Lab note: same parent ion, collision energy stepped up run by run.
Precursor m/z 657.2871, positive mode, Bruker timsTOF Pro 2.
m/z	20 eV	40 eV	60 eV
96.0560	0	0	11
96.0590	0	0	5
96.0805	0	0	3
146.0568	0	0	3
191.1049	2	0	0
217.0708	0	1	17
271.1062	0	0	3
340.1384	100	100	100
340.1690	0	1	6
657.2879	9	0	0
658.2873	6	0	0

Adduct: [2M+Na]+
Fragments: 340.1384 C15H19N5NaO3+; 96.0560 C4H6N3+
Formula: C15H19N5O3
Smiles: C1CCCc2onc(C(=O)N3CC(OC)CC3c3ncn[nH]3)c21
Name: 3-[(2S,4R)-4-methoxy-2-(1H-1,2,4-triazol-5-yl)pyrrolidine-1-carbonyl]-4,5,6,7-tetrahydro-1,2-benzoxazole
